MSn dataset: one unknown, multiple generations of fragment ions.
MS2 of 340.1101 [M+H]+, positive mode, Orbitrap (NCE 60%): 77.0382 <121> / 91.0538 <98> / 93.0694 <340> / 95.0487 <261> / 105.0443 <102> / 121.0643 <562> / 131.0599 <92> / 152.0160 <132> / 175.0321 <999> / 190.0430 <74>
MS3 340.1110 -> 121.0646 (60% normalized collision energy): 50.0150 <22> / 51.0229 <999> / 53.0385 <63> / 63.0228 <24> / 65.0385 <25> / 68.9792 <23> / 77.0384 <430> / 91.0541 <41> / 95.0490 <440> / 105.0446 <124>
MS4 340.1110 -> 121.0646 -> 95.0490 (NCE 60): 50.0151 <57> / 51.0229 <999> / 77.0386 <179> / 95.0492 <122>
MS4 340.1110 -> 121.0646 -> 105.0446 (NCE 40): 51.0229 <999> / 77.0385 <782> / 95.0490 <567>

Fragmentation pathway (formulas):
C18H18N3O2S+ -(C10H9N3OS)-> C8H9O+ -(C2H2)-> C6H7O+
{"formula": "C18H17N3O2S", "smiles": "O(c1ccccc1)C(C)C(=O)NCc1nccnc1-c1ccsc1"}
